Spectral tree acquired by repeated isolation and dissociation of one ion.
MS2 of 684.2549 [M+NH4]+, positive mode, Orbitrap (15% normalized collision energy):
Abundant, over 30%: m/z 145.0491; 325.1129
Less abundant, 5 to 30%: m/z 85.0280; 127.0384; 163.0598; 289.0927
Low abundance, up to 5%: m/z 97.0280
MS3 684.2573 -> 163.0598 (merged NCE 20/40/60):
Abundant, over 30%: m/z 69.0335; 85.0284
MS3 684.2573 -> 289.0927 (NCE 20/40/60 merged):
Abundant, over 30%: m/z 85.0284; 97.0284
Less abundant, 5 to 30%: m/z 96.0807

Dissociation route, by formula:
C24H46NO21+ -(C18H35NO16)-> C6H11O5+
C24H46NO21+ -(C12H29NO13)-> C12H17O8+
formula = C24H42O21
smiles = OCC1OC(OCC2OC(OCC3OC(OCC4OC(O)C(O)C(O)C4O)C(O)C(O)C3O)C(O)C(O)C2O)C(O)C(O)C1O
name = Isomaltotetraose
